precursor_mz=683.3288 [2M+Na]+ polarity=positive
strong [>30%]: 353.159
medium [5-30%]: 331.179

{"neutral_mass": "330.1692", "formula": "C17H22N4O3", "fragments": "353.159 C17H22N4NaO3+", "instrument": "Bruker timsTOF Pro 2", "collision_energy": "40 eV", "ccs": "254.9"}
